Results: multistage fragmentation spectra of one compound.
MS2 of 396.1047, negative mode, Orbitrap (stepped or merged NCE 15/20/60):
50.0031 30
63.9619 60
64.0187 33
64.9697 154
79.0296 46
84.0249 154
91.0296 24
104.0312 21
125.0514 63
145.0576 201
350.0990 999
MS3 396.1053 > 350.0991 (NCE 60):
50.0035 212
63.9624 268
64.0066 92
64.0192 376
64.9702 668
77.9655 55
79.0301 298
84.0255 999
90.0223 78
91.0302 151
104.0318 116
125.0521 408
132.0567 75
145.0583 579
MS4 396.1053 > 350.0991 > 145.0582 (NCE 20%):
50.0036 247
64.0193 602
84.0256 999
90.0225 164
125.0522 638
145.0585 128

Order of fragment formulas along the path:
C14H20F2N3O6S- -(CH2O2)-> C13H18F2N3O4S- -(C7H11NO4S)-> C6H7F2N2-
Which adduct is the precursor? [M+HCOO]-. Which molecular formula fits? C13H19F2N3O4S. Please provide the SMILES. Cc1nn(C)c(S(=O)(=O)N2CCCC(CC(=O)O)C2)c1C(F)F.
